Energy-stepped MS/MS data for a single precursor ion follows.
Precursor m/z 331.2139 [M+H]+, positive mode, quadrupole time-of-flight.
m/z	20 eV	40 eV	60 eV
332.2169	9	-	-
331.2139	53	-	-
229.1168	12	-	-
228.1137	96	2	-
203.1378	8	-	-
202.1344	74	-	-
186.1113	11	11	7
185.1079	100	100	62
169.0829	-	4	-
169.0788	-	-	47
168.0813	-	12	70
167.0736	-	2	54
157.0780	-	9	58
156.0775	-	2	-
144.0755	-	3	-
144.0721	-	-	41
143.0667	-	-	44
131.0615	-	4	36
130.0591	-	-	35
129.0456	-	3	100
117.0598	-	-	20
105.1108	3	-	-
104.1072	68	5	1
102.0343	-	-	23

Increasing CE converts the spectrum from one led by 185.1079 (C12H13N2+) to one led by 129.0456 (C8H5N2+).
1. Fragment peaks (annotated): 228.1137 C13H14N3O+; 202.1344 C12H16N3+; 185.1079 C12H13N2+; 168.0813 C12H10N+; 167.0736 C12H9N+; 157.0780 C10H9N2+; 131.0615 C8H7N2+; 129.0456 C8H5N2+
2. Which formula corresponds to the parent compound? C18H26N4O2
3. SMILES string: CC(C)C(CO)NC(=O)NC1CCCN(c2ccccc2C#N)C1
